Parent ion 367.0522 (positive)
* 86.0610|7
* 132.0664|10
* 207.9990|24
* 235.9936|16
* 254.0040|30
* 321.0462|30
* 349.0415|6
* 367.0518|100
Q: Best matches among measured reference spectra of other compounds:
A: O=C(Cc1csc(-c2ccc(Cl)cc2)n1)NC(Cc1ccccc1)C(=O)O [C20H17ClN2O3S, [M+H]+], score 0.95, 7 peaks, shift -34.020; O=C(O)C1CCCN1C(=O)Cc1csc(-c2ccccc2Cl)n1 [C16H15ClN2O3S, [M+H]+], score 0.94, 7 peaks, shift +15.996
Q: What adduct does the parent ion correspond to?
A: [M+H]+
Q: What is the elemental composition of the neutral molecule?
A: C16H15ClN2O4S
Q: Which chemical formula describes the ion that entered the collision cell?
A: C16H16ClN2O4S+
Q: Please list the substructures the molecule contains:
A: carboxylic acid, amide, benzene ring, morpholine, thiazole, aryl chloride
Q: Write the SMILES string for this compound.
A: O=C(O)C1COCCN1C(=O)Cc1csc(-c2ccc(Cl)cc2)n1
Q: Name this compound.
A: 4-{2-[2-(4-chlorophenyl)-1,3-thiazol-4-yl]acetyl}morpholine-3-carboxylic acid
Q: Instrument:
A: Bruker timsTOF Pro 2
Q: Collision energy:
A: 20 eV
Q: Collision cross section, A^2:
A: 184.8
